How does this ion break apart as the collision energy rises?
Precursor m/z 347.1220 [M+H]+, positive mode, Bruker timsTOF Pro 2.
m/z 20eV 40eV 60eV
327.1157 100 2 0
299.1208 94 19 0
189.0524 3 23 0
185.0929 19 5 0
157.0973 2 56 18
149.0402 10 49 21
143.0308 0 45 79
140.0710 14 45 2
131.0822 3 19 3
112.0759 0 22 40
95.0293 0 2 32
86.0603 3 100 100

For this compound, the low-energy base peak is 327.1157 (C15H17F2N2O4+) and the high-energy base peak is 86.0603 (C4H8NO+).
{"fragments": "327.1157 C15H17F2N2O4+; 189.0524 C9H8F3O+; 157.0973 C7H13N2O2+; 149.0402 C9H6FO+; 143.0308 C7H5F2O+; 140.0710 C7H10NO2+; 131.0822 C5H11N2O2+; 112.0759 C6H10NO+", "formula": "C15H17F3N2O4", "smiles": "CC(Oc1ccccc1C(F)(F)F)C(=O)N1CCOC(C(N)=O)C1"}
